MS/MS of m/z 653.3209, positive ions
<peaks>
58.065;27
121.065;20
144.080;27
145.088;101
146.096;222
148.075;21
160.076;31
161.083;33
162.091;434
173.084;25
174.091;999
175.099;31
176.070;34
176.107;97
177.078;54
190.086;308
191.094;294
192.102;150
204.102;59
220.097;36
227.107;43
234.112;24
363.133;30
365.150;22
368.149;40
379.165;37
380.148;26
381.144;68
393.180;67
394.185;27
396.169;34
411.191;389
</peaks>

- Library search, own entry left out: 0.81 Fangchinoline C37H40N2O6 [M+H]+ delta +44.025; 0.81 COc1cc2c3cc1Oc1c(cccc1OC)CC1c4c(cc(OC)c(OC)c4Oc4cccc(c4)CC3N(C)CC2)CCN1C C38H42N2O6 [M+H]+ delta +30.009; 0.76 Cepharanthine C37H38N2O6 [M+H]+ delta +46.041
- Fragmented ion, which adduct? [M+H]+
- Uncharged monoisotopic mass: 652.3149
- Which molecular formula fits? C39H44N2O7
- State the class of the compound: Phenylpropanoids and polyketides / Tannins
- Canonical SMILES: COc1ccc2cc1Oc1ccc(cc1)CC1c3cc(c(OC)cc3CCN1C)Oc1c(OC)c(OC)c(OC)c3c1C(C2)N(C)CC3
- Title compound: Hernandezine
- Organisms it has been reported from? Thalictrum sultanabadense, Thalictrum hernandezii and 15 more
- Instrument: Orbitrap ID-X
- Energy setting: NCE 60
